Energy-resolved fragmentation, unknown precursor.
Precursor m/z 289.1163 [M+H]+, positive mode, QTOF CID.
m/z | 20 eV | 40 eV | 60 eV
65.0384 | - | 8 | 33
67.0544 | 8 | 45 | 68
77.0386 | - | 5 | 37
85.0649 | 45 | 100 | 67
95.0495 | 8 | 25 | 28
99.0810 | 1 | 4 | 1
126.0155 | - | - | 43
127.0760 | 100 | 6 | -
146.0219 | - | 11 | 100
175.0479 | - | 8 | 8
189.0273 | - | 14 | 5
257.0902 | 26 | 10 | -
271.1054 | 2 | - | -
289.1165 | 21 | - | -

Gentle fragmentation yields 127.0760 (C7H11O2+) as the main ion, while stronger fragmentation makes 146.0219 (C6H3F3N+) the main ion.
fragments: 257.0902 C12H12F3N2O+; 189.0273 C7H4F3N2O+; 146.0219 C6H3F3N+; 127.0760 C7H11O2+; 126.0155 C6H2F2N+; 95.0495 C6H7O+; 85.0649 C5H9O+; 77.0386 C6H5+
formula: C13H15F3N2O2
smiles: COCCC1(C(=O)Nc2cc(C(F)(F)F)ccn2)CC1
